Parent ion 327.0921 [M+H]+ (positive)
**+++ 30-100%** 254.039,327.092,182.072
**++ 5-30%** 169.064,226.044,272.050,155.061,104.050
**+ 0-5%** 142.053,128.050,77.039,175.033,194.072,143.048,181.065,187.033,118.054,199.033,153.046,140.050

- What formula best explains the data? C16H14N4O2S
- Assigned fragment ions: 254.039 C13H8N3OS+; 226.044 C12H8N3S+; 142.053 C9H6N2+; 128.050 C9H6N+; 77.039 C6H5+
- Precursor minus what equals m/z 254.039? C3H7NO
- Any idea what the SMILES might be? O=C(c1csc(-c2cnn(-c3ccccc3)c2)n1)N1CC(O)C1
- Any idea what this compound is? 1-[2-(1-phenyl-1H-pyrazol-4-yl)-1,3-thiazole-4-carbonyl]azetidin-3-ol
- Which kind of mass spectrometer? Bruker timsTOF Pro 2
- Collision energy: 20/40/60 eV combined
- Collision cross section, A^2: 179.8
